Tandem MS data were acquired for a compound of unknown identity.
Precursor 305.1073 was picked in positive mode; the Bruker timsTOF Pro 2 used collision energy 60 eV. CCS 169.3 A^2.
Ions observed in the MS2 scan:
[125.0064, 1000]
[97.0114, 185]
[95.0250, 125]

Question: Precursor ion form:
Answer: [M+H]+
Question: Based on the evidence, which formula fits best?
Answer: C14H16N4O2S
Question: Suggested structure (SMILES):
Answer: Cc1ccc(C(=O)N2CCN(C(=O)c3cc[nH]n3)CC2)s1
